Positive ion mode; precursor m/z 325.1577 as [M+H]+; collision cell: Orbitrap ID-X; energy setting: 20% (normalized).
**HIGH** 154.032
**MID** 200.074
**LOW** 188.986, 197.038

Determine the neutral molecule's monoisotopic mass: 324.1508
Which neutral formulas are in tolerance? C15H26ClFO4 (+0.2 ppm), C16H24N2O3S (-1.0 ppm), C11H25ClN6OS (+1.6 ppm), C16H21F5O (-2.6 ppm), C9H21FN8O2S (+3.7 ppm); 20 CHNOPSFCl formulas within 5 ppm
Which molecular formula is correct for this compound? C16H24N2O3S
Label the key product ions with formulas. 200.074 C9H14NO2S+; 154.032 C7H8NOS+
Proposed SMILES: CCOC(=O)c1c(NC(=O)NC2CCCCC2)sc(C)c1C
